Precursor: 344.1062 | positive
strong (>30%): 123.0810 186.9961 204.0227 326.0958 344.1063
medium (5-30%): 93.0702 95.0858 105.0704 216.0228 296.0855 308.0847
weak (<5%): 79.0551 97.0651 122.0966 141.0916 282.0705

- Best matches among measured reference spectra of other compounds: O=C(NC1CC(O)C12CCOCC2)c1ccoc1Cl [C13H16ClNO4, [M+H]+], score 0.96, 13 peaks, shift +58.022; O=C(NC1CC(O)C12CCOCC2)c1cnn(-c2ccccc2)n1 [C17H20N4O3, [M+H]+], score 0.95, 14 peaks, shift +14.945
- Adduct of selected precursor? [M+H]+
- MONOISOTOPIC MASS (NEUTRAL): 343.0987
- Formula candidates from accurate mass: C16H19ClFNO4 (+0.8 ppm), C15H19FNO5P (+1.3 ppm), C11H19ClF5NO3 (+4.6 ppm), C9H15F6N3O4 (+6.6 ppm); 77 CHNOPSFCl formulas within 10 ppm
- What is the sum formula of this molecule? C16H19ClFNO4
- Annotate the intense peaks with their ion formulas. 326.0958 C16H18ClFNO3+, 204.0227 C8H8ClFNO2+, 186.9961 C8H5ClFO2+, 123.0810 C8H11O+, 105.0704 C8H9+
- Which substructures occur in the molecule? amide; alcohol; methoxy; benzene ring; aryl fluoride; aryl chloride
- What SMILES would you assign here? COc1cc(Cl)c(F)c(C(=O)NC2CC(O)C23CCOCC3)c1
- What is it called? 3-chloro-2-fluoro-N-[(1R,3R)-3-hydroxy-7-oxaspiro[3.5]nonan-1-yl]-5-methoxybenzamide
- Instrument: Bruker timsTOF Pro 2
- Collision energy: 20 eV
- CCS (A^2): 176.3
